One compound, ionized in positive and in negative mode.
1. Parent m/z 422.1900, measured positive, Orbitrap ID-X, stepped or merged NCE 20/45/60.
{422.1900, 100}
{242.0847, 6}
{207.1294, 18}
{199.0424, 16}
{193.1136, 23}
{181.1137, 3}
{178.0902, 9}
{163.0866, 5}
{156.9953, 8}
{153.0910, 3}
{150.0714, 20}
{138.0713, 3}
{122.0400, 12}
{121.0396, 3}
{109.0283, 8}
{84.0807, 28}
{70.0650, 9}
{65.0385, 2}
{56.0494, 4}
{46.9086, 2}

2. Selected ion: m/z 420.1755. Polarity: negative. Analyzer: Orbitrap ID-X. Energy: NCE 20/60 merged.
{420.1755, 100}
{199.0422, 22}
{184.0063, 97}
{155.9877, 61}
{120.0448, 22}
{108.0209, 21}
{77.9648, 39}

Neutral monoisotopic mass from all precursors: 421.1827 from 422.1900 as [M+H]+; 421.1828 from 420.1755 as [M-H]-.
1. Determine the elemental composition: C21H28FN3O3S
2. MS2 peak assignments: from the [M-H]- precursor, 77.9648 NO2S-
3. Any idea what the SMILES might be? CCCOc1ccc(S(=O)(=O)NCCN2CCN(c3ccc(F)cc3)CC2)cc1
